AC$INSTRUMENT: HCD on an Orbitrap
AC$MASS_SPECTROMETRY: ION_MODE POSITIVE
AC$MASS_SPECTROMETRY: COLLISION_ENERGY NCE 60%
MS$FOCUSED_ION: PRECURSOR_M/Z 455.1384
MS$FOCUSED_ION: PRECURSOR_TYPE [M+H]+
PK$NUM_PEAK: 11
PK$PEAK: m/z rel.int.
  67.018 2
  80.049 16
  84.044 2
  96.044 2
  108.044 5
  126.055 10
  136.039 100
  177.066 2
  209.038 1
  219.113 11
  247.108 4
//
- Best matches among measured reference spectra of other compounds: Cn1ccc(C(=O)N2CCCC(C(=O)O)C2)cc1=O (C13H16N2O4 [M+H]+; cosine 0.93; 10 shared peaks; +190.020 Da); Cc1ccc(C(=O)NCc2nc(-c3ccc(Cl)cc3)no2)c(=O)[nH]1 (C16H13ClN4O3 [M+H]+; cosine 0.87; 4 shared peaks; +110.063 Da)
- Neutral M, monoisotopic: 454.1311
- Possible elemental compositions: C22H22N4O5S (+0.1 ppm), C14H32ClN2O8PS (+1.3 ppm), C15H24F6N4OS2 (+3.4 ppm), C15H33ClFN2O4PS2 (+4.3 ppm), C14H21ClF2N8O5 (+4.3 ppm); 155 CHNOPSFCl formulas within 5 ppm
- Proposed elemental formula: C22H22N4O5S
- Major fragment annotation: 219.113 C12H15N2O2+, 136.039 C7H6NO2+, 80.049 C5H6N+
- Which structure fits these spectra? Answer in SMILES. Cn1ccc(C(=O)N2CCCCC2C(=O)Nc2nc3cc4c(cc3s2)OCCO4)cc1=O
